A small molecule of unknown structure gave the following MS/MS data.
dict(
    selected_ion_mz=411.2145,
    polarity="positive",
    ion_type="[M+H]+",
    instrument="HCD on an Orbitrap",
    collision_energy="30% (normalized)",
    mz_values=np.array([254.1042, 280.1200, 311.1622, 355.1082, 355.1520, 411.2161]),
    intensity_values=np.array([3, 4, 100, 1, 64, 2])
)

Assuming [M+H]+, what neutral mass results? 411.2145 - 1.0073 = 410.2072 Da.
49 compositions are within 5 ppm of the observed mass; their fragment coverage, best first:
C21H26N6O3 +1.4 ppm, 99%
C17H31FN2O8 +1.9 ppm, 99%
C21H34N2O2S2 +2.6 ppm, 99%
Fragment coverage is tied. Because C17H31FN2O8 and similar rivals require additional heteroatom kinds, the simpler C21H26N6O3 is chosen (+1.4 ppm; RDBE 12).
Fragments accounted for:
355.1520 C17H19N6O3+, loss of butene (C4H8)
311.1622 C16H19N6O+, loss of a Boc group, as isobutene + CO2 (C5H8O2)
280.1200 C15H14N5O+, loss of C6H13NO2
Result: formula C21H26N6O3, SMILES CN(CCNc1ccc2ncc(-c3ccc(C(N)=O)cc3)n2n1)C(=O)OC(C)(C)C
